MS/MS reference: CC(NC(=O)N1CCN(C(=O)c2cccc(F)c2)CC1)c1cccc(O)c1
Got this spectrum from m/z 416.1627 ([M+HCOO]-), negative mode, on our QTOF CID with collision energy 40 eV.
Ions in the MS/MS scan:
MZ | intensity | assignment
:-: | :-: | :-:
95.0303 | 8 | C6H4F-
111.0564 | 5 | C5H7N2O-
119.0504 | 88 | C8H7O-
134.0615 | 3 | C8H8NO-
138.0360 | 11 | C7H5FNO-
162.0563 | 36 | C9H8NO2-
164.0520 | 4 | C9H7FNO-
207.0938 | 100 | C11H12FN2O-
327.1513 | 2 | 
370.1570 | 29 | C20H21FN3O3-
